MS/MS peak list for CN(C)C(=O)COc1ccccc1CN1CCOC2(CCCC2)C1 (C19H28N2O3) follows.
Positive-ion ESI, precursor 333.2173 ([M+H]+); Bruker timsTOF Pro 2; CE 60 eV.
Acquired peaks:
[77.039,3]|[86.060,20]|[91.055,100]|[93.070,7]|[121.065,27]|[148.077,3]|[164.108,5]
